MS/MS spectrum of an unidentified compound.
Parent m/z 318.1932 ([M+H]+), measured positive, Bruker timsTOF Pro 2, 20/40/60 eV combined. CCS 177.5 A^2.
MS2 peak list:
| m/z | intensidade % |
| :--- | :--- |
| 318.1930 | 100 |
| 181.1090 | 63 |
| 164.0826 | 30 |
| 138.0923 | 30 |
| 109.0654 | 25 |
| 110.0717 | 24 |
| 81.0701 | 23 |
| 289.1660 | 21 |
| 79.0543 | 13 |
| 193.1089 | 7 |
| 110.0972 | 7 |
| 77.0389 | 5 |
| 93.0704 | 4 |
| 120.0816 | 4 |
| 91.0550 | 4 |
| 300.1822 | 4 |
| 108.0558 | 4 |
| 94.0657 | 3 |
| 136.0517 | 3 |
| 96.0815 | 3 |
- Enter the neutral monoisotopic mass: 317.1852
- Which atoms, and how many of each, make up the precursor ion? C16H24N5O2+
- Which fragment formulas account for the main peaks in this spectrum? 181.1090 C8H13N4O+; 164.0826 C8H10N3O+; 138.0923 C8H12NO+; 110.0717 C5H8N3+; 109.0654 C7H9O+
- What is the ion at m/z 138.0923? C8H12NO+
- The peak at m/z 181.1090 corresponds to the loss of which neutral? C8H11NO
- Predicted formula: C16H23N5O2
- How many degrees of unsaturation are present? 8
- Which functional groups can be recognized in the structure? amide, lactam, secondary amine, piperidine, pyrazole
- What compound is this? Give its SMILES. Cn1cc(N2CCC(NC(=O)C3CC34CCNCC4)C2=O)cn1
